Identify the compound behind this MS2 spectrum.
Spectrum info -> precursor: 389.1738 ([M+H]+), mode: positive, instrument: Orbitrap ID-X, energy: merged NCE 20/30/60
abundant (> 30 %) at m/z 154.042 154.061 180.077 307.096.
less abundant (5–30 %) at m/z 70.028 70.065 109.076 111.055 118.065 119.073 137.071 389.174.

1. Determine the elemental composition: C20H25ClN4O2
2. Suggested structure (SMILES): O=c1cc(N2CCN(c3cccc(Cl)c3)CC2)[nH]c(=O)n1C1CCCCC1
